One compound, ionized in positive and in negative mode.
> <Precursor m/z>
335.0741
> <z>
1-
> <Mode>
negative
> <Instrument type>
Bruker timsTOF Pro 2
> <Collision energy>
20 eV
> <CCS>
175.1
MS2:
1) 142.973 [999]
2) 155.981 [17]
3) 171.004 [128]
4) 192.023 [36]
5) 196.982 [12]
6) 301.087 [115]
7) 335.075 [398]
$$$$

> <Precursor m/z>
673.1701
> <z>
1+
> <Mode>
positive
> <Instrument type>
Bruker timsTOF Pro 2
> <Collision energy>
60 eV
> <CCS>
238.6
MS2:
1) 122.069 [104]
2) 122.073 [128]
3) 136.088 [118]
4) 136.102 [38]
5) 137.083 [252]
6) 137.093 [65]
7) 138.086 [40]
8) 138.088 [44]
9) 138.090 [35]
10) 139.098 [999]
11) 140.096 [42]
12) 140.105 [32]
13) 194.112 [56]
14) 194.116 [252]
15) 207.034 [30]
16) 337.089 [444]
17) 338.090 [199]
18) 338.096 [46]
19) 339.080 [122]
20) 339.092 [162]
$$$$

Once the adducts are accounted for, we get 336.0814 from 335.0741 as [M-H]-; 336.0814 from 673.1701 as [2M+H]+.
FORMULA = C15H17ClN4OS
FRAGMENTS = from the [M-H]- precursor, 171.004 C8H8ClS-, 142.973 C6H4ClS-
SMILES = CC(Sc1ccc(Cl)cc1)C(=O)NCc1nnc2n1CCC2
